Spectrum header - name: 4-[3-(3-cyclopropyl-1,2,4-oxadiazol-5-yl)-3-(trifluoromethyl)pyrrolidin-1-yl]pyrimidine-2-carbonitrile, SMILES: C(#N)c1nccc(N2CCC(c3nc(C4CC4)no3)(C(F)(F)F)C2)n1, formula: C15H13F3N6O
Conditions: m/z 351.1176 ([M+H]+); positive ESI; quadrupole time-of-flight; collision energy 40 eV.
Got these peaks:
high (>30%)	133.052 241.070 [C10H8F3N4+]
mid (5-30%)	109.027 [C4H4F3+] 137.022 173.083 201.059 221.064 268.081 [C11H9F3N5+] 269.067 [C11H8F3N4O+] 284.076 [C11H9F3N5O+] 311.086 [C12H10F3N6O+] 351.118 [C15H14F3N6O+]
low (<5%)	104.025 109.040 [C5H5N2O+] 157.052 172.075
CCS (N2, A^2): 182.5
